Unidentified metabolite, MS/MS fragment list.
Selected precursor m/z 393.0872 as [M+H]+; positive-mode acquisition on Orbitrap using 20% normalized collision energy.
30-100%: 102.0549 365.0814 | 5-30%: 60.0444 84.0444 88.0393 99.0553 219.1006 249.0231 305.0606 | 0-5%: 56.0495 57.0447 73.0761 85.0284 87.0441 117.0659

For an [M+H]+ ion, the uncharged species has mass 393.0872 - 1.0073 = 392.0799 Da.
Elemental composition C16H14ClFN6O3 (-0.2 ppm, RDBE 12), picked from 105 formulas within 5 ppm.
Here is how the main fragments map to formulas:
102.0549 C4H8NO2+, loss of C12H7ClFN5O
88.0393 C3H6NO2+, loss of C13H9ClFN5O
84.0444 C4H6NO+, loss of C12H9ClFN5O2
60.0444 C2H6NO+, loss of C14H9ClFN5O2
Assign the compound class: Azoles / Tetrazoles
Match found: C16H14ClFN6O3 / NC(CC(=O)O)Cn1nnc(-c2ccc(Oc3ncc(Cl)cc3F)cc2)n1
